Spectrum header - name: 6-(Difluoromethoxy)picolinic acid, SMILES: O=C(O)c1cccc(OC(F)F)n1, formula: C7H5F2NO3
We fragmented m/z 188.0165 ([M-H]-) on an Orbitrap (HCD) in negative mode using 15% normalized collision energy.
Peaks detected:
94.0294:100[C5H4NO-] 188.0162:48[C7H4F2NO3-] 144.0263:34[C6H4F2NO-] 122.0244:12[C6H4NO2-] 138.0193:8[C6H4NO3-] 124.0200:5[C6H3FNO-]
